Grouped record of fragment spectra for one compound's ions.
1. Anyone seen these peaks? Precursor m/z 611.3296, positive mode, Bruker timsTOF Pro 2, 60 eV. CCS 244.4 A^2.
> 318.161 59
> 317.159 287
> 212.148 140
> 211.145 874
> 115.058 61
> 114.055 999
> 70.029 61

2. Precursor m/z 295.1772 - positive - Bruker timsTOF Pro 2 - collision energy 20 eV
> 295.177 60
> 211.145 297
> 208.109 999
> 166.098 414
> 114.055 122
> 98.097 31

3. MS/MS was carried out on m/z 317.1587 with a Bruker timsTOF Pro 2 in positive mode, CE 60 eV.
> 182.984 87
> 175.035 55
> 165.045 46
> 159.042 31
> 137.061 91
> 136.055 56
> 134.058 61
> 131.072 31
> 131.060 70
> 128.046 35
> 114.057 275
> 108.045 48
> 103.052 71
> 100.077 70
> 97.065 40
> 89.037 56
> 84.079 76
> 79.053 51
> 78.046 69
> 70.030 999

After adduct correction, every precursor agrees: 294.1702 from 611.3296 as [2M+Na]+, 294.1699 from 295.1772 as [M+H]+, 294.1695 from 317.1587 as [M+Na]+.
formula: C14H22N4O3
fragments: from the [2M+Na]+ precursor, 317.159 C14H22N4NaO3+; 211.145 C11H19N2O2+; 114.055 C5H8NO2+; 70.029 C3H4NO+
smiles: Cc1nc(C2CCCCCN2C(=O)N2CCOCC2)no1
